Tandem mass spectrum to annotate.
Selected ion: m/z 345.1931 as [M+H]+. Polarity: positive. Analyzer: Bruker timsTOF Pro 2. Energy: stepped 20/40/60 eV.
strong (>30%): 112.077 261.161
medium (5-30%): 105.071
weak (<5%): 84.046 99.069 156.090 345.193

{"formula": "C18H24N4O3", "groups": "amide; tertiary amine; benzene ring; morpholine", "smiles": "Cc1ccc(CNC(=O)CN2CCOC(C)C2c2nc(C)no2)cc1"}
